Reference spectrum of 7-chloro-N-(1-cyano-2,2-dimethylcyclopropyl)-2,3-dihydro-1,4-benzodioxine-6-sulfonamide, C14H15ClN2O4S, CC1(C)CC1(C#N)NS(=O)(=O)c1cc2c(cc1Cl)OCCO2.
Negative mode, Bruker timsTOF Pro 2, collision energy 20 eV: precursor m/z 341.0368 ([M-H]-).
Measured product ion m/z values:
169.0062	7	C8H6ClO2-
232.9681	100	C8H6ClO4S-
314.0259	8	C13H13ClNO4S-
341.0362	84	C14H14ClN2O4S-
CCS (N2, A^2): 250.8
